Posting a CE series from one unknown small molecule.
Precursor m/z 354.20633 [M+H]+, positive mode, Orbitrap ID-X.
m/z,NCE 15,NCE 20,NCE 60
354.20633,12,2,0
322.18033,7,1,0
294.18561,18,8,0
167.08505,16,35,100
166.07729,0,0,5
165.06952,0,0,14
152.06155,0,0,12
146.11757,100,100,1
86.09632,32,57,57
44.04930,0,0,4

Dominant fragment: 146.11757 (C7H16NO2+) at low energy, 167.08505 (C13H11+) at high energy.
{"formula": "C22H27NO3", "smiles": "COC(=O)C(CC(C)C)NC(=O)CC(c1ccccc1)c1ccccc1"}
